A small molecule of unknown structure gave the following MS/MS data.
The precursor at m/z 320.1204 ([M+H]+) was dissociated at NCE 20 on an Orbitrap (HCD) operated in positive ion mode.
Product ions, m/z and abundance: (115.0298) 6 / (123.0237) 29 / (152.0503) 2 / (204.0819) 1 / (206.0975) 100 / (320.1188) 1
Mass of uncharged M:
319.1132
State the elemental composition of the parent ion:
C16H16F2N3O2+
Which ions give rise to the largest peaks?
206.0975 C12H13FNO+, 123.0237 C7H4FO+, 115.0298 C4H4FN2O+
Suggest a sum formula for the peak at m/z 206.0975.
C12H13FNO+
Loss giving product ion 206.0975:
C4H3FN2O
Give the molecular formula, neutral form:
C16H15F2N3O2
Compute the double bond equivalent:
10
Substructure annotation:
amide; benzene ring; piperidine; pyrimidine; aryl fluoride
Annotation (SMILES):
O=C(c1ccccc1F)N1CCC(Oc2ncc(F)cn2)CC1
